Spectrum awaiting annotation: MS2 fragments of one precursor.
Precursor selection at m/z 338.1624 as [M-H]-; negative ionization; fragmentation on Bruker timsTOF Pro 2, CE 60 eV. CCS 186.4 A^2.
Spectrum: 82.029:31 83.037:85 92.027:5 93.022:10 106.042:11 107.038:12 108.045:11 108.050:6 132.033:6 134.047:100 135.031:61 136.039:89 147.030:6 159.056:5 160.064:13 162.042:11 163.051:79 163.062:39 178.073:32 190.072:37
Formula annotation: C18H21N5O2
Which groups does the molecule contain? methoxy, aniline nitrogen, benzene ring, pyrimidine
Translate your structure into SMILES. COCc1cc(NCC2CCOC2c2ccccc2)n2ncnc2n1
